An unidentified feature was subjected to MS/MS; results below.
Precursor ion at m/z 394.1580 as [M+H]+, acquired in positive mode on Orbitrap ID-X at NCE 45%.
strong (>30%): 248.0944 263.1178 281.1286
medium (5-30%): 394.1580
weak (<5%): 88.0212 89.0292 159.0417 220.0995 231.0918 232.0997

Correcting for [M+H]+, the parent compound comes out at 394.1580 - 1.0073 = 393.1507 Da.
Filtering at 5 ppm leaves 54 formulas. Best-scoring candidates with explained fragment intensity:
C14H24F5N3O2S -0.5 ppm, 100%
C22H23N3O2S -1.0 ppm, 100%
C15H28F4NO2PS -1.8 ppm, 100%
C15H20FN9OS +3.0 ppm, 100%
Equal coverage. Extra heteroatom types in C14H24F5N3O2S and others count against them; C22H23N3O2S stands (-1.0 ppm, RDBE 13).
So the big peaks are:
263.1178 C17H15N2O+, loss of C5H9NOS
248.0944 C16H12N2O+, loss of C6H12NOS
232.0997 C16H12N2+, loss of C6H12NO2S
89.0292 C3H7NS+, loss of C19H17N2O2
Best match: N-(3-METHOXYPHENYL)-6-METHYL-2-(THIOMORPHOLINE-4-CARBONYL)QUINOLIN-4-AMINE (C22H23N3O2S), SMILES COc1cccc(Nc2cc(C(=O)N3CCSCC3)nc3ccc(C)cc23)c1
